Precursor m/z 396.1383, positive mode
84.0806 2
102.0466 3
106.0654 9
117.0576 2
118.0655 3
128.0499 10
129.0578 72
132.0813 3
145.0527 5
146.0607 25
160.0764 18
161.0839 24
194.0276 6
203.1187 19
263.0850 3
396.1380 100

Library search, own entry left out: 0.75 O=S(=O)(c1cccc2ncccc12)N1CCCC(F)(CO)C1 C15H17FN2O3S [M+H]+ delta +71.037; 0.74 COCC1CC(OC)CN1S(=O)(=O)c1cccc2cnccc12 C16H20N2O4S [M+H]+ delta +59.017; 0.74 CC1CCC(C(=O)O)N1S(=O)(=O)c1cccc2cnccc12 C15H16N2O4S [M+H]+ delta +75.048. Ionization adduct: [M+H]+. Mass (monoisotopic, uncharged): 395.1304. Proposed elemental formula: C21H21N3O3S. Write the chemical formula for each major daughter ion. 203.1187 C12H15N2O+, 194.0276 C9H8NO2S+, 161.0839 C10H11NO+, 160.0764 C10H10NO+, 146.0607 C9H8NO+, 129.0578 C9H7N+, 128.0499 C9H6N+, 106.0654 C7H8N+. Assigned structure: CCN(C1CCN(c2ccccc2)C1=O)S(=O)(=O)c1cccc2cnccc12. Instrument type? Bruker timsTOF Pro 2. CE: stepped 20/40/60 eV. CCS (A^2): 189.2.
